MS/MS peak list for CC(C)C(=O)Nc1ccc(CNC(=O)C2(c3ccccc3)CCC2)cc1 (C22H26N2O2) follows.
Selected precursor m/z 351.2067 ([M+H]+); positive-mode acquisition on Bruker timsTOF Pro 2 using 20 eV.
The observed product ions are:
[106.066] 40; [131.086] 17; [164.108] 33; [176.108] 100; [351.206] 3
